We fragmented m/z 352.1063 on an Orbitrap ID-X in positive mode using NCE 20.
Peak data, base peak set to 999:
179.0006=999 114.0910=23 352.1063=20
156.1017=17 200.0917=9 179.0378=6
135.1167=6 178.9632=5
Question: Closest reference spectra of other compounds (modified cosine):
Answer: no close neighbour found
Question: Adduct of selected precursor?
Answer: [M+H]+
Question: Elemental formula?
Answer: C16H18ClN3O4
Question: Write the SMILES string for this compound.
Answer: O=C(O)CCN(CC1CCCO1)C(=O)c1cnn2cccc(Cl)c12
